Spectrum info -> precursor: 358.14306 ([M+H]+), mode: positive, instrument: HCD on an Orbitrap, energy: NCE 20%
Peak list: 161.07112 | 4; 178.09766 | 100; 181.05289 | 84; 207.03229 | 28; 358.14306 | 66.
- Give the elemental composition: C18H20ClN5O
- Candidate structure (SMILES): CCc1nc2ccc(Cl)cn2c1C(=O)N1CCCC(c2ccn[nH]2)C1
